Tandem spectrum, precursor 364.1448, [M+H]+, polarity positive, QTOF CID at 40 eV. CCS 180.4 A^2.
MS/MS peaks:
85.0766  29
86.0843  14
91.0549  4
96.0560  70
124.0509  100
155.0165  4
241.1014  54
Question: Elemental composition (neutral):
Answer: C16H21N5O3S
Question: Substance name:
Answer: 1-[4-(4-methylbenzenesulfonyl)piperazin-1-yl]-3-(4H-1,2,4-triazol-3-yl)propan-1-one
Question: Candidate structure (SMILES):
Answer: Cc1ccc(S(=O)(=O)N2CCN(C(=O)CCc3nnc[nH]3)CC2)cc1
